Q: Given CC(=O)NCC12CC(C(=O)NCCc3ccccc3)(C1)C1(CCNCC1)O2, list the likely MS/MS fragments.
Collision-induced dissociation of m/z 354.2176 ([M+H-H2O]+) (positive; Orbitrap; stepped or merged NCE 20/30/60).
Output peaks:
m/z 217.1335 100% [C13H17N2O+]; 130.0648 59% [C9H8N+]; 186.0910 36% [C12H12NO+]; 81.0695 35%; 158.0960 32% [C11H12N+]; 138.0910 26% [C8H12NO+]; 174.0910 24% [C11H12NO+]; 109.0643 23% [C7H9O+]; 354.2173 23% [C21H28N3O2+]; 325.1904 18% [C20H25N2O2+]; 79.0538 12% [C6H7+]; 105.0696 12% [C8H9+]; 91.0538 10% [C7H7+]; 162.0918 10% [C10H12NO+]
